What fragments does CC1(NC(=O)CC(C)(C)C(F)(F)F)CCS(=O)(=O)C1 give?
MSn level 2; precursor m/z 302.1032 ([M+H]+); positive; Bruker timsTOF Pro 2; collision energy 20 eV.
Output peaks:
m/z|height|label
302.104|409|C11H19F3NO3S+
153.053|1000|C6H8F3O+
150.059|974|C5H12NO2S+
133.033|40|C5H9O2S+
125.058|46|C5H8F3+
105.052|90|C5H7F2+
85.045|56|C5H6F+
CCS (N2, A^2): 158.4
